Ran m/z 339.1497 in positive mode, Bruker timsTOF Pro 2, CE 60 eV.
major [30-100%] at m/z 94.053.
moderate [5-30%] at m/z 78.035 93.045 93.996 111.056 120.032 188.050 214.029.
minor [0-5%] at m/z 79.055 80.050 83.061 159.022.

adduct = [M+H]+
formula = C15H22N4O3S
smiles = CNS(=O)(=O)c1ccc(NC(=O)NCC2(C3CC3)CCC2)nc1
name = 3-[(1-cyclopropylcyclobutyl)methyl]-1-[5-(methylsulfamoyl)pyridin-2-yl]urea
